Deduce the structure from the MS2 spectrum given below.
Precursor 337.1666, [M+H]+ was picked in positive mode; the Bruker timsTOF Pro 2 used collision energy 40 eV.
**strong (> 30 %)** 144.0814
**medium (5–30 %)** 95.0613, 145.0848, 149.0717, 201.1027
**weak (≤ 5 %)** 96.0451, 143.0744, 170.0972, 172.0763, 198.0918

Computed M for [M+H]+: 337.1666 - 1.0073 = 336.1593
Taking C19H20N4O2 from the 44 candidates at 10 ppm (+2.1 ppm error, RDBE 12).
Assign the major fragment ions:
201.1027 C12H13N2O+, loss of C7H8N2O
172.0763 C11H10NO+, loss of C8H11N3O
149.0717 C8H9N2O+, loss of C11H12N2O
144.0814 C10H10N+, loss of C9H11N3O2
95.0613 C5H7N2+, loss of C14H14N2O2
The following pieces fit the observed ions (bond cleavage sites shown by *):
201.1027 *CNC(=O)Cn1cc(C)c2ccccc21
172.0763 *C(=O)Cn1cc(C)c2ccccc21
149.0717 *CCC(=O)Nc1cccnc1
144.0814 *Cn1cc(C)c2ccccc21
Best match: 3-[2-(3-methyl-1H-indol-1-yl)acetamido]-N-(pyridin-3-yl)propanamide (C19H20N4O2), SMILES Cc1cn(CC(=O)NCCC(=O)Nc2cccnc2)c2ccccc12
Remember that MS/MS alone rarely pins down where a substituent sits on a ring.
